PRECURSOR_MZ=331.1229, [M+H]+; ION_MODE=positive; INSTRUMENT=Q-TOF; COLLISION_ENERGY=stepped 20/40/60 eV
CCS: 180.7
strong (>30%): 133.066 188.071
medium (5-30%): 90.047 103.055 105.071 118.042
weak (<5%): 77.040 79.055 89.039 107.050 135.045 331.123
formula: C16H18N4O2S
smiles: o1c(-c2cccc(OC)c2)cnc1CSc1nnc(C)n1CC
name: 4-ethyl-3-({[5-(3-methoxyphenyl)-1,3-oxazol-2-yl]methyl}sulfanyl)-5-methyl-4H-1,2,4-triazole
